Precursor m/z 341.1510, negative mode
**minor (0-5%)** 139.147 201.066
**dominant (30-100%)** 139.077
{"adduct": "[M-H]-", "neutral_mass": "342.1580", "formula": "C19H22N2O4", "fragments": "139.077 C8H11O2-", "smiles": "O=C(OCCCn1c(=O)[nH]c2ccccc2c1=O)C1C2CCCCC21", "instrument": "Bruker timsTOF Pro 2", "collision_energy": "40 eV", "ccs": "178.8"}
